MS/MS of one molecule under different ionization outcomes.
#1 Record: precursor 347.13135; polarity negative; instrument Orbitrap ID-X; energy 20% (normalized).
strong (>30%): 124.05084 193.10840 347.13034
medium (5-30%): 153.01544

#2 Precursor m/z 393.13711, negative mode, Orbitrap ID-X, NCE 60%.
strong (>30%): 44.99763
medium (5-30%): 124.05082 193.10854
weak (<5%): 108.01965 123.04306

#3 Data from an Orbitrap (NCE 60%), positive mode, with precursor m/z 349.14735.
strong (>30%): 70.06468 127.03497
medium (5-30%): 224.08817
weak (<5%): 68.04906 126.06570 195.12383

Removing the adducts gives 348.1386 from 347.13135 as [M-H]-; 348.1389 from 393.13711 as [M+HCOO]-; 348.1401 from 349.14735 as [M+H]+.
1. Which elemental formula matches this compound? C17H18F2N4O2
2. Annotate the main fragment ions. from the [M+H]+ precursor, 224.08817 C12H12F2NO+, 195.12383 C9H15N4O+, 127.03497 C7H5F2+, 70.06468 C4H8N+, 68.04906 C4H6N+
3. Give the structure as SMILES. CC(=O)Nc1cnn(C2CCN(C(=O)Cc3ccc(F)cc3F)C2)c1
